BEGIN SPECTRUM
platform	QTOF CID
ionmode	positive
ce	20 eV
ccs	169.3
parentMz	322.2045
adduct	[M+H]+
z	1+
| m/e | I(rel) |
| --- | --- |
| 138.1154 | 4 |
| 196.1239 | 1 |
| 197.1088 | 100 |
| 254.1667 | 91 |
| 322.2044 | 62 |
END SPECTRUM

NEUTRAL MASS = 321.1965
FORMULA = C16H24FN5O
PRECURSOR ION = C16H25FN5O+
RDBE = 7
GROUPS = tertiary amine; pyrrolidine; imidazole
SMILES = Cc1cc(CN2CC(F)CC2CN(C)CCn2ccnc2)on1
